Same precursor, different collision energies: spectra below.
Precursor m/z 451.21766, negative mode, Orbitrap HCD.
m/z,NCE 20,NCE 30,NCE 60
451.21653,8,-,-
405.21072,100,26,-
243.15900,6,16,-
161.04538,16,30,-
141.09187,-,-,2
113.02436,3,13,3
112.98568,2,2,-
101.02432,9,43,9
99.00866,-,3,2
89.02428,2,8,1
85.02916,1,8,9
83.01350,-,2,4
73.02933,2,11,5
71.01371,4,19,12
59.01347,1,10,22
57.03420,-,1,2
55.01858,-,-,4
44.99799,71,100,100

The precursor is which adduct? [M+HCOO]-
For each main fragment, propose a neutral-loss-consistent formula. 243.15900 C13H23O4-; 161.04538 C6H9O5-; 113.02436 C5H5O3-; 101.02432 C4H5O3-; 73.02933 C3H5O2-; 71.01371 C3H3O2-; 59.01347 C2H3O2-; 44.99799 CHO2-
Anyone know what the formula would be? C19H34O9
Give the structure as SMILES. CC(O)C=CC1(O)C(C)C(O)C(OC2OC(CO)C(O)C(O)C2O)CC1(C)C
